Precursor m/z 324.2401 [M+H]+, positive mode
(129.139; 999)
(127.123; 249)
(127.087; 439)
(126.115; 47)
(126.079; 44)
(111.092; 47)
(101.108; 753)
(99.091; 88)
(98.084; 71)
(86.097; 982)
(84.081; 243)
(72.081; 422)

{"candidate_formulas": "C13H30FN5O3 (-1.4 ppm), C16H29N5O2 (+2.2 ppm), C11H30ClN9 (+4.8 ppm), C14H28F3N5 (+9.7 ppm); 9 CHNOPSFCl formulas within 10 ppm", "formula": "C16H29N5O2", "fragments": "129.139 C7H17N2+; 127.087 C6H11N2O+; 101.108 C5H13N2+; 86.097 C5H12N+; 72.081 C4H10N+", "smiles": "CCN1CCCN(C(=O)NCCCc2nc(C(C)C)no2)CC1", "instrument": "Bruker timsTOF Pro 2", "collision_energy": "60 eV", "ccs": "172.9"}
